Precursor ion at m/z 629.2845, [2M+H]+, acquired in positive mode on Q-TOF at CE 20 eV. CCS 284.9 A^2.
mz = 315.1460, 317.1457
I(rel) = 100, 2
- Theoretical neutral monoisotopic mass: 314.1379
- Candidate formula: C16H18N4O3
